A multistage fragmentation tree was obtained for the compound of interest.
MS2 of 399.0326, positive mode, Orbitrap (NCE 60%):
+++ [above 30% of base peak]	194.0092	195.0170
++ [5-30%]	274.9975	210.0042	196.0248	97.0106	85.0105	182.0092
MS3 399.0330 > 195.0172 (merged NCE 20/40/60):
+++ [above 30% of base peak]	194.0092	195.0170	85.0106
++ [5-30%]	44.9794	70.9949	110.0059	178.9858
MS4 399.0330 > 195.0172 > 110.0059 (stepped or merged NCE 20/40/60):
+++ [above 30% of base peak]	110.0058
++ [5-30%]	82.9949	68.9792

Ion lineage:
C16H19N2O2S4+ -(C7H10NO2S2)-> C9H9NS2+ -(C4H5S)-> C5H4NS+
ADDUCT: [M+H]+
FORMULA: C16H18N2O2S4
SMILES: CCc1csc(-c2ccc(S(=O)(=O)NC(CC)c3cccs3)s2)n1
NAME: 5-(4-ETHYL-1,3-THIAZOL-2-YL)-N-[1-(THIOPHEN-2-YL)PROPYL]THIOPHENE-2-SULFONAMIDE
